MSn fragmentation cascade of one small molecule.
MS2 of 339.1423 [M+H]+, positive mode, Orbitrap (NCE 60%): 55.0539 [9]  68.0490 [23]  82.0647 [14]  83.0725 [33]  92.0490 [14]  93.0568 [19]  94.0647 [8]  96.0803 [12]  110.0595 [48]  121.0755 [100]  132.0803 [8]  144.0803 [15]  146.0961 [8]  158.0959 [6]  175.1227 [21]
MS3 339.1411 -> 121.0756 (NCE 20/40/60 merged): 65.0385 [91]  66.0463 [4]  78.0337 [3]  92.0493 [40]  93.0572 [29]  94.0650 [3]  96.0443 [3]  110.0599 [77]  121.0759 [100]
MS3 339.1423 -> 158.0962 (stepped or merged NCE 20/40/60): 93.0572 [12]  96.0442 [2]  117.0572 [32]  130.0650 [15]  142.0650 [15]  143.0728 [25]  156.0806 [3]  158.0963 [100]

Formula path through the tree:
C16H18F3N4O+ -(C9H9F3N2O)-> C7H9N2+
C16H18F3N4O+ -(C5H6F3N3O)-> C11H12N+
1. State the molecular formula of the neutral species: C16H17F3N4O
2. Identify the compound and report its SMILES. FC(F)(F)c1ccnc(OC2CCN(Cc3ccccn3)CC2)n1
